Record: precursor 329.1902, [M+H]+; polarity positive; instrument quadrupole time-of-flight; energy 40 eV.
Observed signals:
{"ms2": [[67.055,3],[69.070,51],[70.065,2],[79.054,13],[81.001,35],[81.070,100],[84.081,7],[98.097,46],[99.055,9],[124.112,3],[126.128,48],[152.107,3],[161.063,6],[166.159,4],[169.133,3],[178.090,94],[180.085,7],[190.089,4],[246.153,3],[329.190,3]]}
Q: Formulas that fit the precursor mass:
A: C16H28N2O3S (+2.6 ppm), C13H27ClF2N4O (-3.7 ppm), C14H25FN6S (-4.9 ppm), C11H26F2N6OS (-8.4 ppm); 34 CHNOPSFCl formulas within 10 ppm
Q: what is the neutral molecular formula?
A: C16H28N2O3S
Q: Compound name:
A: 3-cyclopropyl-3-(1-cyclopropylethyl)-1-[(1R,2R)-2-methanesulfonylcyclohexyl]urea
Q: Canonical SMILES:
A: CC(C1CC1)N(C(=O)NC1CCCCC1S(C)(=O)=O)C1CC1
